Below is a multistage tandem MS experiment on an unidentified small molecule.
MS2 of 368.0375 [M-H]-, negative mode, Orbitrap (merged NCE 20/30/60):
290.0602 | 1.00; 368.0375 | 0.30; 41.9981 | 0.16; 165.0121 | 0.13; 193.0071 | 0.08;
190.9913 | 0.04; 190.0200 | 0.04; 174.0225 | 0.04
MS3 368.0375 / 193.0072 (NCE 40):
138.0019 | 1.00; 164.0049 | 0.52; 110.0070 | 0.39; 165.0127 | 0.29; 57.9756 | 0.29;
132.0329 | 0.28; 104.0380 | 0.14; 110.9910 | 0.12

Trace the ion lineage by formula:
C14H14N3O5S2-, minus C6H9NO3S gives C8H5N2O2S-
Question: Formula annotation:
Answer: C14H15N3O5S2
Question: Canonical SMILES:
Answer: CS(=O)(=O)N1CCCC1C(=O)Nc1nc2cc3c(cc2s1)OCO3
